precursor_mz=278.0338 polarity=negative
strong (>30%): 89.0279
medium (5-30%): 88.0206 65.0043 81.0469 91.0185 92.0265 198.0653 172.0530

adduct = [M-H]-
formula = C12H10ClN3O3
groups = carboxylic acid, amide, benzene ring, pyrazole, aryl chloride
smiles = Cn1nccc1C(=O)Nc1cc(Cl)cc(C(=O)O)c1
instrument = Bruker timsTOF Pro 2
collision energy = 60 eV
ccs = 160.4
